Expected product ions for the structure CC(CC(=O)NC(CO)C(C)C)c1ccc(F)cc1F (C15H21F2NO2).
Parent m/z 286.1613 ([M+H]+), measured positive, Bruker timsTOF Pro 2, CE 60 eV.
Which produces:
strong (>30%): 101.0396 121.0457 141.0523 [C8H7F2+]
medium (5-30%): 75.0238 95.0303 127.0362 [C7H5F2+]
weak (<5%): 74.0155 [C6H2+] 91.0547 [C7H7+] 115.0360 [C6H5F2+]
CCS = 160.4
